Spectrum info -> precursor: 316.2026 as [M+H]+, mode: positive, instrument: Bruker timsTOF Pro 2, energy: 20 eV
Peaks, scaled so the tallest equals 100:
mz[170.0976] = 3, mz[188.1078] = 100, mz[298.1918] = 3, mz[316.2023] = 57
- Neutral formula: C18H25N3O2
- Output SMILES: Cc1ccc(N2CCCC2)c(C(=O)NC2CCC(=O)N(C)C2)c1
